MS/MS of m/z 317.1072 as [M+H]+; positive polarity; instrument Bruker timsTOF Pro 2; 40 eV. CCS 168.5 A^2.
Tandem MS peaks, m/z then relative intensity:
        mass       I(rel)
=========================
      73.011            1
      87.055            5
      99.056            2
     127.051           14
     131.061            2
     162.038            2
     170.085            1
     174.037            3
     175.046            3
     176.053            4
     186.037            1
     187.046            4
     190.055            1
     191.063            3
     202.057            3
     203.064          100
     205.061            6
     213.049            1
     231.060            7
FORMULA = C15H16N4O2S
SMILES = Cc1csc(-c2cccc(NCC(=O)N3CCNC3=O)c2)n1
